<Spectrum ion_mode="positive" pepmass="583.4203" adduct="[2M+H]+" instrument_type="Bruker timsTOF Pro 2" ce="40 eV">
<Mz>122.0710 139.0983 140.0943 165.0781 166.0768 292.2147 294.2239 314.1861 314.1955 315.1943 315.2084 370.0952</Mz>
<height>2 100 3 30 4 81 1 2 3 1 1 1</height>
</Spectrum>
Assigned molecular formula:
C15H25N5O
Connectivity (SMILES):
CC(C)CC1(CNC(=O)NCc2nnc3n2CCC3)CC1
